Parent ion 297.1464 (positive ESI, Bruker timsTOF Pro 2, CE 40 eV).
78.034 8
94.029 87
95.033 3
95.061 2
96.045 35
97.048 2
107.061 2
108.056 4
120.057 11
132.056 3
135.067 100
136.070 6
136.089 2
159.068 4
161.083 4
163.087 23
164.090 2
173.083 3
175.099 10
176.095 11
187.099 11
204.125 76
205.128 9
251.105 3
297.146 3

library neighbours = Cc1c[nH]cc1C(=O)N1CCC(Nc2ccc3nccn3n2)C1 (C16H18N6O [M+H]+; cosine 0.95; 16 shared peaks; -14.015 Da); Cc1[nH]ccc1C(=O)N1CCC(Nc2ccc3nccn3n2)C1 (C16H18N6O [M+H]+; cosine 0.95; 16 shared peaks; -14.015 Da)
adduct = [M+H]+
candidate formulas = C15H16N6O (+1.9 ppm), C14H29ClS2 (-2.7 ppm), C14H20F4O2 (-2.8 ppm), C11H24N2O5S (-5.0 ppm), C12H20N6OS (-9.5 ppm); 31 CHNOPSFCl formulas within 10 ppm
formula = C15H16N6O
name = N-{imidazo[1,2-b]pyridazin-6-yl}-1-(1H-pyrrole-3-carbonyl)pyrrolidin-3-amine
smiles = O=C(c1cc[nH]c1)N1CCC(Nc2ccc3nccn3n2)C1
